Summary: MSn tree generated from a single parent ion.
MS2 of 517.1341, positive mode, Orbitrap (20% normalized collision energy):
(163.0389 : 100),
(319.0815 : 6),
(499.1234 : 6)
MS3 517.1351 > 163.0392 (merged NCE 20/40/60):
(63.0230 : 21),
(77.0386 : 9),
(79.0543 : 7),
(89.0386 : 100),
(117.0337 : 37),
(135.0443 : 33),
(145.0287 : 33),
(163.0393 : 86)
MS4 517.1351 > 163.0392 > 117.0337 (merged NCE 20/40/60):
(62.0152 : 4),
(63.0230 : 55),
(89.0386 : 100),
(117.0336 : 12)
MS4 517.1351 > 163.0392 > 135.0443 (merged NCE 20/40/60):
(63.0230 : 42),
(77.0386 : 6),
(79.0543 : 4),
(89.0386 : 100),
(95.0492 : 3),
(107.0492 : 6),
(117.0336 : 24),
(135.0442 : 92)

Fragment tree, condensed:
C25H25O12+ -(C16H18O9)-> C9H7O3+ -(CH2O2)-> C8H5O+
C25H25O12+ -(C16H18O9)-> C9H7O3+ -(CO)-> C8H7O2+
1. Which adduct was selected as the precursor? [M+H]+
2. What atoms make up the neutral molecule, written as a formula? C25H24O12
3. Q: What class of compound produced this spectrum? Organooxygen compounds / Alcohols and polyols
4. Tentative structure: C(=O)(C=Cc1ccc(O)c(O)c1)OC1CC(O)(C(=O)O)CC(OC(=O)C=Cc2ccc(O)c(O)c2)C1O
5. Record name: Dicaffeoylquinic acid
